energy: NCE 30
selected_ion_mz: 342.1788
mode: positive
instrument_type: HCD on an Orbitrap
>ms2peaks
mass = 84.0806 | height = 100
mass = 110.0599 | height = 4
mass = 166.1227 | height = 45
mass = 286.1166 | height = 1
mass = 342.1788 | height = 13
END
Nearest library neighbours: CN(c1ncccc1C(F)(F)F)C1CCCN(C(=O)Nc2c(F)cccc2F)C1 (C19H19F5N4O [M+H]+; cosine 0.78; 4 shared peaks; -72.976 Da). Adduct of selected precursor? [M+H]+. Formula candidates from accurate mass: C17H22F3N3O (+0.1 ppm), C15H19N9O (+0.8 ppm), C11H24FN5O6 (+1.4 ppm), C20H21F2N3 (+3.4 ppm), C13H24N7O2P (-4.1 ppm); 21 CHNOPSFCl formulas within 5 ppm. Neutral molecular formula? C17H22F3N3O. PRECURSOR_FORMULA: C17H23F3N3O+. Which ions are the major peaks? 166.1227 C10H16NO+, 110.0599 C6H8NO+, 84.0806 C5H10N+. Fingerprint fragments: 84.0806 = tetrahydropyridinium (piperidine type). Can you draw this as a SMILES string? CN(c1ncccc1C(F)(F)F)C1CCCN(C(=O)CC2CC2)C1.
